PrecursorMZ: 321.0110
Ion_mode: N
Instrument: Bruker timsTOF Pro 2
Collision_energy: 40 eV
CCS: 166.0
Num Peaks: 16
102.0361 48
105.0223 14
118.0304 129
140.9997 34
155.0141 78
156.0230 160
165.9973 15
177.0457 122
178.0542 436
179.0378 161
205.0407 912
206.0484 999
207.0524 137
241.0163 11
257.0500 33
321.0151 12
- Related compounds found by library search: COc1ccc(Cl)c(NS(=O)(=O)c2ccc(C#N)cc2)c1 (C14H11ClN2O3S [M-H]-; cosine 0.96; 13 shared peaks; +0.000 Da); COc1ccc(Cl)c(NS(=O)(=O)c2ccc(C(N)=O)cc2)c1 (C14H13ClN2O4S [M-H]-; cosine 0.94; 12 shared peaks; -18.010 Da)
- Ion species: [M-H]-
- Deduce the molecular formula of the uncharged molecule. C14H11ClN2O3S
- Structure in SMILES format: COc1ccc(Cl)c(NS(=O)(=O)c2ccccc2C#N)c1
